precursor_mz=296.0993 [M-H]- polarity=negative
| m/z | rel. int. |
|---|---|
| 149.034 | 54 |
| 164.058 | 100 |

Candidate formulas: C14H20ClN3S (-0.2 ppm), C12H16FN5OS (+2.1 ppm), C11H15N5O5 (-2.5 ppm); 16 CHNOPSFCl formulas within 5 ppm
Anyone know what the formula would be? C11H15N5O5
What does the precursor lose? C5H8O4 (an anhydropentose) to 164.058
Structural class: Purine nucleosides
NP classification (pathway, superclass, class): Carbohydrates / Nucleosides / Purine nucleos(t)ides
What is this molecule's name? Spongosine
Translate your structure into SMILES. COc1nc(N)c2ncn(C3OC(CO)C(O)C3O)c2n1
Biological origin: Vibrio harveyi
MS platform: Orbitrap ID-X
Collision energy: NCE 60
